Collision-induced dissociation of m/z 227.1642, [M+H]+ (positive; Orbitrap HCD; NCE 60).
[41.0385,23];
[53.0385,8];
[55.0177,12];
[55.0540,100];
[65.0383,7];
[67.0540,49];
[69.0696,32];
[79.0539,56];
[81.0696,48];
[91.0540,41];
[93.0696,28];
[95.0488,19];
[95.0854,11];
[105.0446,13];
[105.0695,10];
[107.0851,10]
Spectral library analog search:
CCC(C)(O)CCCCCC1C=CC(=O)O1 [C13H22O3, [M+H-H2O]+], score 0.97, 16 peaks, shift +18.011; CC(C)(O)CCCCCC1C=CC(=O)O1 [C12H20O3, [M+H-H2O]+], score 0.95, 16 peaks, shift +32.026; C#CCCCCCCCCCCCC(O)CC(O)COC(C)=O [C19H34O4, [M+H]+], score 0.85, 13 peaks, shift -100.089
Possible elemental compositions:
C13H22O3 (+0.1 ppm)
What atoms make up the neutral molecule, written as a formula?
C13H22O3
What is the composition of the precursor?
C13H23O3+
What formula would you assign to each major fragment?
93.0696 C7H9+, 91.0540 C7H7+, 81.0696 C6H9+, 79.0539 C6H7+, 69.0696 C5H9+, 67.0540 C5H7+, 55.0540 C4H7+, 41.0385 C3H5+
Can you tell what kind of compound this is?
Fatty alcohols
Tentative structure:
CC(O)C(C)CCCCCC1C=CC(=O)O1
Title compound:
(2S)-2-[(6S)-7-hydroxy-6-methyloctyl]-2H-furan-5-one
